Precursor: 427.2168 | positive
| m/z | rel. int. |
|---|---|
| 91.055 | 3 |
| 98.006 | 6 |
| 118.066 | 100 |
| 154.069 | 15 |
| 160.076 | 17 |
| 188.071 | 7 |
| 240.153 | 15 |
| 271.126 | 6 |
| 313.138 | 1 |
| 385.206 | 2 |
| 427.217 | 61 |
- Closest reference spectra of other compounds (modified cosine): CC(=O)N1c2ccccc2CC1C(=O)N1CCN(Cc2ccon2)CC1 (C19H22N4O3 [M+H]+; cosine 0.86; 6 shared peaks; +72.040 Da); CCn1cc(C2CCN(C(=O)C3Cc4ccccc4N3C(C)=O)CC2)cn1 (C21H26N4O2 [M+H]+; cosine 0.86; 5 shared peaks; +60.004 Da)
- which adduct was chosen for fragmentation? [M+H]+
- Assigned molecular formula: C23H30N4O2S
- Peak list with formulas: 240.153 C12H22N3S+; 160.076 C10H10NO+; 118.066 C8H8N+
- Structural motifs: amide, tertiary amine, benzene ring, piperazine, thiazole
- Resolved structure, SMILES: CC(=O)N1c2ccccc2CC1C(=O)N1CCN(Cc2csc(C(C)(C)C)n2)CC1
- MS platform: Bruker timsTOF Pro 2
- Which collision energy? stepped 20/40/60 eV
- CCS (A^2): 203.4
